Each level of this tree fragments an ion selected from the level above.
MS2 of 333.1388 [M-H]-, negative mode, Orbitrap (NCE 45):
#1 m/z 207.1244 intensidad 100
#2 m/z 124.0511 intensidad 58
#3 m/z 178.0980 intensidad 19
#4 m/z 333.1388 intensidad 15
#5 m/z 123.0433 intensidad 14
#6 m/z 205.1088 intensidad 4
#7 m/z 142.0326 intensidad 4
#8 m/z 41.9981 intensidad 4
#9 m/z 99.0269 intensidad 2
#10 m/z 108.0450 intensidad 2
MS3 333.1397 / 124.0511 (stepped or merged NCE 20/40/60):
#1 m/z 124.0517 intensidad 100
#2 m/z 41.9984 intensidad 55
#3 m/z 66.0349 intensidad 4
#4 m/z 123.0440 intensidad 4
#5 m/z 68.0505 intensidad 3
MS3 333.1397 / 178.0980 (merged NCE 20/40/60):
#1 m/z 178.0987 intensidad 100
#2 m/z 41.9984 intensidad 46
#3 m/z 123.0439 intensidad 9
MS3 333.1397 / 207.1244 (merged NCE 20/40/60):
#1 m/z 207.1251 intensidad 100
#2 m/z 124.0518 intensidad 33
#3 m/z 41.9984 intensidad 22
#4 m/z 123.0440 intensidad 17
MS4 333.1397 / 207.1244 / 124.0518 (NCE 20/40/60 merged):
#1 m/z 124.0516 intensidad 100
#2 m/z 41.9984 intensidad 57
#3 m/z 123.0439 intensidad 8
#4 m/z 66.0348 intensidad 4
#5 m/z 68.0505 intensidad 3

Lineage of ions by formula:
C16H21N4O2S-, minus C11H15NOS gives C5H6N3O-
C16H21N4O2S-, minus C7H9NOS gives C9H12N3O-
C16H21N4O2S-, minus C6H6OS gives C10H15N4O-, minus C5H9N gives C5H6N3O-
{"formula": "C16H22N4O2S", "smiles": "O=C(N1CCC(n2nc(C3CC3)[nH]c2=O)CC1)C12CSC(C1)C2"}
